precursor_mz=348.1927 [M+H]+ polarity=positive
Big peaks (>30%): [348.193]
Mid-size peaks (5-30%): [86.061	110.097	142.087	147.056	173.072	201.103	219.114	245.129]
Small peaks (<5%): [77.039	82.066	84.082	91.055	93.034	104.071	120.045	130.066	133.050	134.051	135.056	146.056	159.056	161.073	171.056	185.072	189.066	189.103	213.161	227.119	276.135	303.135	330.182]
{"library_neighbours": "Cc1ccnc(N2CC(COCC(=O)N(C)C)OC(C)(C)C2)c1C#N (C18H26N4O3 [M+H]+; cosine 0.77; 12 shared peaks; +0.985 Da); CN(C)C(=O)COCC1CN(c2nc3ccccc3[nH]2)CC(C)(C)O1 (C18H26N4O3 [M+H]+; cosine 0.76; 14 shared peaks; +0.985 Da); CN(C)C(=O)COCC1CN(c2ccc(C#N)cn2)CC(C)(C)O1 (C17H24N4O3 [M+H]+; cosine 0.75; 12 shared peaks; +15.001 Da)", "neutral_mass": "347.1845", "formula": "C18H25N3O4", "fragments": "245.129 C14H17N2O2+; 219.114 C12H15N2O2+; 201.103 C12H13N2O+; 173.072 C10H9N2O+; 147.056 C8H7N2O+; 142.087 C7H12NO2+; 110.097 C7H12N+; 86.061 C4H8NO+", "groups": "amide; benzene ring; morpholine", "smiles": "CN(C)C(=O)COCC1CN(c2nc3ccccc3o2)CC(C)(C)O1", "instrument": "Bruker timsTOF Pro 2", "collision_energy": "20/40/60 eV combined", "ccs": "178.4"}
